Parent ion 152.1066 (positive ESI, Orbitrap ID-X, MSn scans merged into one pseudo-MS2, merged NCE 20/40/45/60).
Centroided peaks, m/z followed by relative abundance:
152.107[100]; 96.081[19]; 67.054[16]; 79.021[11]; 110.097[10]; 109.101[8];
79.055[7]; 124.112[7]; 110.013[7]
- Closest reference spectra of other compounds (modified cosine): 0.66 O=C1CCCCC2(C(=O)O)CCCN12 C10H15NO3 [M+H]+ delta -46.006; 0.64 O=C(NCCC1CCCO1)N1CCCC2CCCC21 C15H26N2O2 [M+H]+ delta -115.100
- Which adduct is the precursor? [M+H-2H2O]+
- What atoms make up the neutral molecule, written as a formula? C9H17NO3
- Which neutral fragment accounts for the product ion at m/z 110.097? C2H2O
- Structure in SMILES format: CC(C)(C)OC1CNC(C(=O)O)C1
- Title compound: H-Hyp(tBu)-OH
